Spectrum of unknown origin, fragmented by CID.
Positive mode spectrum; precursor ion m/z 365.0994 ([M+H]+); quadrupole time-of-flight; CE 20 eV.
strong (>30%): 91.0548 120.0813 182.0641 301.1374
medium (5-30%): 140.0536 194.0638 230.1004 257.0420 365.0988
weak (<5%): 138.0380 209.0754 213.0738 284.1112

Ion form [M+H]+; neutral M computed as 365.0994 - 1.0073 = 364.0921.
10 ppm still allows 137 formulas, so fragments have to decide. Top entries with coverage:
C14H21FN2O4S2 -1.5 ppm, 96%
C17H20N2O3S2 +1.6 ppm, 100%
C12H15F3N6O2S -2.2 ppm, 100%
Parsimony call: C17H20N2O3S2 (+1.6 ppm, RDBE 9) beats C12H15F3N6O2S, which covers the fragments equally but needs more heteroatom kinds.
Explained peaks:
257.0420 C10H13N2O2S2+, loss of C7H8O
194.0638 C10H12NOS+, loss of C7H9NO2S
182.0641 C9H12NOS+, loss of C8H9NO2S
140.0536 C7H10NS+, loss of C10H11NO3S
91.0548 C7H7+, loss of C10H14N2O3S2; benzyl/tropylium
Result: N-(3-oxo-3-{4H,5H,6H,7H-thieno[3,2-c]pyridin-5-yl}propyl)-1-phenylmethanesulfonamide | C17H20N2O3S2 | O=C(CCNS(=O)(=O)Cc1ccccc1)N1CCc2sccc2C1
